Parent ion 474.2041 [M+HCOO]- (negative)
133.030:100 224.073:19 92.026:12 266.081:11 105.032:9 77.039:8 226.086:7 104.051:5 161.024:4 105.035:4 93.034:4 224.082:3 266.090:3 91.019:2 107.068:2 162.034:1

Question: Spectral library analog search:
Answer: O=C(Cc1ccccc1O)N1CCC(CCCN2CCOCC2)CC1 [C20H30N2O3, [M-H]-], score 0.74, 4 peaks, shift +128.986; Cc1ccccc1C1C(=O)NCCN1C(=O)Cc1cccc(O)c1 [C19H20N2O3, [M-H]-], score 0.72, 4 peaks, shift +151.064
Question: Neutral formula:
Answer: C26H27N3O3
Question: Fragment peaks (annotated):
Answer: 266.081 C16H12NO3-; 226.086 C14H12NO2-; 224.073 C14H10NO2-; 161.024 C9H5O3-; 133.030 C8H5O2-; 105.035 C7H5O-; 104.051 C7H6N-; 77.039 C6H5-
Question: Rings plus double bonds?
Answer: 15
Question: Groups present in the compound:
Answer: amide, aniline nitrogen, benzene ring, piperazine
Question: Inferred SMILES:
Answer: O=C(NCc1ccccc1)c1cccc(OCC(=O)N2CCN(c3ccccc3)CC2)c1
Question: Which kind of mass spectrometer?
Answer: Bruker timsTOF Pro 2
Question: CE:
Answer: 60 eV
Question: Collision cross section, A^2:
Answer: 217.3
